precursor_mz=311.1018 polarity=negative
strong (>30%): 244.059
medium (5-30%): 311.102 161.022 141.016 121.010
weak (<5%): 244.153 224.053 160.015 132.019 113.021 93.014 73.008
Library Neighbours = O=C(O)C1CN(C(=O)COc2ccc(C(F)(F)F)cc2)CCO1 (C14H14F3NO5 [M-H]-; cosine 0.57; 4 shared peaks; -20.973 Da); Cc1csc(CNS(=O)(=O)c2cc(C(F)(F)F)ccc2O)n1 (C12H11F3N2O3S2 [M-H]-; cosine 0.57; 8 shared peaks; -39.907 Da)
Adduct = [M-H]-
Candidate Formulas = C16H19F2O2P (0.0 ppm), C15H15F3N2O2 (+1.6 ppm), C11H22Cl2N4O2 (-9.3 ppm), C10H13F5N6 (-10.0 ppm); 52 CHNOPSFCl formulas within 10 ppm
Formula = C15H15F3N2O2
Fragments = 244.059 C11H9F3NO2-; 161.022 C7H4F3O-; 141.016 C7H3F2O-
Rdbe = 8
Groups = amide, nitrile, benzene ring, trifluoromethyl
Smiles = C=CCOc1ccc(C(F)(F)F)cc1C(=O)NCC(C)C#N
Instrument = Bruker timsTOF Pro 2
Collision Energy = stepped 20/40/60 eV
Ccs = 165.0
